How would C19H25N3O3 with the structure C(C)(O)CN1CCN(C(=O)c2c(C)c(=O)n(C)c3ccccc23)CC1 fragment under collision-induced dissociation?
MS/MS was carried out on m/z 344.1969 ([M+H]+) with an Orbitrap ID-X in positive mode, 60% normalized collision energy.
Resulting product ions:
103.0542 52
115.0543 80
117.0699 22
131.0493 23
143.0731 23 C10H9N+
144.0809 999 C10H10N+
172.0760 641 C11H10NO+
200.0710 23 C12H10NO2+
